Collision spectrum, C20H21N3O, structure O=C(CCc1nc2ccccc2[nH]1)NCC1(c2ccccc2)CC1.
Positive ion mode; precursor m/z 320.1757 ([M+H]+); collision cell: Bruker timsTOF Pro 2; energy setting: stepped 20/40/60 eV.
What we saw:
peak             m/z              intensité [%]    attribution
1                173.0719         100              C10H9N2O+
2                320.1765         61               C20H22N3O+
3                145.0766         15               C9H9N2+
4                103.0548         14               C8H7+
5                91.0548          13               C7H7+
6                104.0522         4
7                116.0624         4                C9H8+
8                77.0393          3                C6H5+
9                129.0704         3                C10H9+
10               148.1127         2                C10H14N+
11               92.0497          2                C6H6N+
12               115.0547         2                C9H7+
CCS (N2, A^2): 178.9
